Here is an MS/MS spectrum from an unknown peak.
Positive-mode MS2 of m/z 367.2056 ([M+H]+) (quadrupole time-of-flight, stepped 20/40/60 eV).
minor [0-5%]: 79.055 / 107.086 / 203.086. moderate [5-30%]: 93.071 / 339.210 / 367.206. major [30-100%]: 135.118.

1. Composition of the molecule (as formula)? C19H30N2O3S
2. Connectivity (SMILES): O=C(N1CCN(S(=O)(=O)C2(C)CC2)CC1)C12CC3CC(CC(C3)C1)C2
